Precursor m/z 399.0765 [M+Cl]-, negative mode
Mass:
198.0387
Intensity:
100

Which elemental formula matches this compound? C18H18F2N2O2S
The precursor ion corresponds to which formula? C18H18ClF2N2O2S-
SMILES: C(CSCCC(=O)Nc1cccc(F)c1)C(=O)Nc1cccc(F)c1
MS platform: Orbitrap ID-X
Energy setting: NCE 20%
